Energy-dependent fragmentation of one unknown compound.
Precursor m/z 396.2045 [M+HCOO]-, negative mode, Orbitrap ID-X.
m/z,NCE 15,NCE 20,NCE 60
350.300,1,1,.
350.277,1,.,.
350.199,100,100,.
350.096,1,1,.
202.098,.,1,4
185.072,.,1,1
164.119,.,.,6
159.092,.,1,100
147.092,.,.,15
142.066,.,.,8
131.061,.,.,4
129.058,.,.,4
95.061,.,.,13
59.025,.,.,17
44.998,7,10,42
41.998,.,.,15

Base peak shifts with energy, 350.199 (C20H24N5O-) first, then 159.092 (C10H11N2-) at the top of the ramp.
Q: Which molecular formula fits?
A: C20H25N5O
Q: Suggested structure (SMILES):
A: Cc1n[nH]c(C)c1C1CCCN1C(=O)NCCc1c[nH]c2ccccc12
